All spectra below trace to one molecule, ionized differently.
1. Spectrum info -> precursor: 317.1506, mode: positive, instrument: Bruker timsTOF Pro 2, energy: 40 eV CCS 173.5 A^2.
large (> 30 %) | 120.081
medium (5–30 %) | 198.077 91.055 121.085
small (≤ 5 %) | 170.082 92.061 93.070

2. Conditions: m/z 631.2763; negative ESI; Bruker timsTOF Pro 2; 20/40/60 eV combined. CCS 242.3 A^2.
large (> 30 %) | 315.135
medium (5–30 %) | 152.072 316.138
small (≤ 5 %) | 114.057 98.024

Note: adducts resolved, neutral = 316.1433 from 317.1506 as [M+H]+, 316.1418 from 631.2763 as [2M-H]-.
Formula	C17H20N2O4
Fragments	from the [M+H]+ precursor, 198.077 C9H12NO4+, 170.082 C8H12NO3+, 120.081 C8H10N+, 91.055 C7H7+
Smiles	Cc1ccc(N2CC(C(=O)N3CCC(C(=O)O)C3)CC2=O)cc1
